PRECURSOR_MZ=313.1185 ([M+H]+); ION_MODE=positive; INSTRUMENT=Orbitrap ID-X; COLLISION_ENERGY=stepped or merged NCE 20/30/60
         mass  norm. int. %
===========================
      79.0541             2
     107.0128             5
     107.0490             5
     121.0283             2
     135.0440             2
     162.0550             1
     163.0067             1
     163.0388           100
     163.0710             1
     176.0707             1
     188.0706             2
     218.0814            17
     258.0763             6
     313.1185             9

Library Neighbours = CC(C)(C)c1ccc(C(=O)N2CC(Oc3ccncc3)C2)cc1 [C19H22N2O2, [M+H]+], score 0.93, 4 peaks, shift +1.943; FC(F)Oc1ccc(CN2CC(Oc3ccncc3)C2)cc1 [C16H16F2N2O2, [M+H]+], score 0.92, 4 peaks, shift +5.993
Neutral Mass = 312.1110
Formula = C17H16N2O4
Rdbe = 11
Groups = amide, benzene ring, pyridine
Smiles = O=C(c1cccc2c1OCCO2)N1CC(Oc2ccncc2)C1
